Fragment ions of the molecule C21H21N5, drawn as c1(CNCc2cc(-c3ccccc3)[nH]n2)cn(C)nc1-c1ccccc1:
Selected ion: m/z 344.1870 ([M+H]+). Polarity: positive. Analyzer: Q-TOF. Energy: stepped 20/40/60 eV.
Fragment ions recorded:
# tall
171.093
# medium
103.055 / 115.055 / 130.066 / 144.081 / 154.066
# short
77.039 / 116.051 / 127.055 / 155.063 / 156.068
CCS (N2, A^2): 191.3
